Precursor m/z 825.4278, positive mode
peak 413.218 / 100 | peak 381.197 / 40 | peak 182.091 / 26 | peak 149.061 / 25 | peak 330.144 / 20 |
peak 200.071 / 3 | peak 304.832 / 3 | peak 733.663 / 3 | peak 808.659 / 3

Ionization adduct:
[2M+H]+
What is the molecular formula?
C22H28N4O4
Formula, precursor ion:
C44H57N8O8+
Compute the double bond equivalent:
11
Key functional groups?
amide; methoxy; benzene ring; piperidine; morpholine
In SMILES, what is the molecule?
COCc1ccc(C(=O)N2CCCC(n3ncc(N4CCOCC4)cc3=O)C2)cc1
MS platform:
Bruker timsTOF Pro 2
Energy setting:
60 eV
Collision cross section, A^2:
287.6
